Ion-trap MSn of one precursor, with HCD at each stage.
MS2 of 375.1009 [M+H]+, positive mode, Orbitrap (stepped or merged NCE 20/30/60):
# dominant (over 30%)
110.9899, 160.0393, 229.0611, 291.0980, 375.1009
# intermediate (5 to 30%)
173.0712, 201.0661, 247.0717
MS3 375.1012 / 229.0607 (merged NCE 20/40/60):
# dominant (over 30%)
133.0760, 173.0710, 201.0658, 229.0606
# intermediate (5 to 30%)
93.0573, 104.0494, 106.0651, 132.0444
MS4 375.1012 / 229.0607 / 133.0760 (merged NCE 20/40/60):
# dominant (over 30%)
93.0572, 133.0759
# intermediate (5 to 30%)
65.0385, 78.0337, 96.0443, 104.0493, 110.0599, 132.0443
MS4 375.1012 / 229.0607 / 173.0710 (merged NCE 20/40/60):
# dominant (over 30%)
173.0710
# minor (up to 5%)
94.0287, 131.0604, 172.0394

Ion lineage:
C18H19N2O5S+, minus C6H10O2S gives C12H9N2O3+, minus C4O3 gives C8H9N2+
C18H19N2O5S+, minus C6H10O2S gives C12H9N2O3+, minus C2O2 gives C10H9N2O+
{"formula": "C18H18N2O5S", "smiles": "O=C(C1=C(O)C(=O)N(CCOCCO)C1c1ccccn1)c1cccs1", "name": "4-hydroxy-1-[2-(2-hydroxyethoxy)ethyl]-2-pyridin-2-yl-3-(thiophene-2-carbonyl)-2H-pyrrol-5-one"}
